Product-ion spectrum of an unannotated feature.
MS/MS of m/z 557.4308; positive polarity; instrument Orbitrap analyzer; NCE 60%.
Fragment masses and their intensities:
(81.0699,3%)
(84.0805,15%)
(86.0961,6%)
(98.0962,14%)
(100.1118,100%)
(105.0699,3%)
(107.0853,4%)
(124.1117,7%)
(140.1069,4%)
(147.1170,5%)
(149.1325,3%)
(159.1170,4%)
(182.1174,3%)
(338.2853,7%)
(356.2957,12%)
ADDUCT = [M]+
FORMULA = C34H57N2O4+
NAME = Vecuronium
SMILES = CC(=O)OC1CC2CCC3C(CCC4(C)C3CC([N+]3(C)CCCCC3)C4OC(C)=O)C2(C)CC1N1CCCCC1
